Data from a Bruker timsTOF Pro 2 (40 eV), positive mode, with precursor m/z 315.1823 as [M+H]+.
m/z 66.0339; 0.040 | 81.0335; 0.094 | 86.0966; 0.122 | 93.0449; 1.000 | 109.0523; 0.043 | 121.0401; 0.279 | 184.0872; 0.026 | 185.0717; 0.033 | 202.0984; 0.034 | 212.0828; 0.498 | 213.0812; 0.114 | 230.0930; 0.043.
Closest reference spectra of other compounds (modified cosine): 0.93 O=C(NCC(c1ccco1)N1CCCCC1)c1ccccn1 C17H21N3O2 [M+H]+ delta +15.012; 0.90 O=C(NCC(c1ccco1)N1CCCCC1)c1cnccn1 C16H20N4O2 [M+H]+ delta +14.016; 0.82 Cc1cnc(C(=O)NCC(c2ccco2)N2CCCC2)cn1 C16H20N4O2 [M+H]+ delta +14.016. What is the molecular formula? C17H22N4O2. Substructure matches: amide, tertiary amine, piperidine, furan. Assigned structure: Cc1cnc(C(=O)NCC(c2ccco2)N2CCCCC2)cn1.
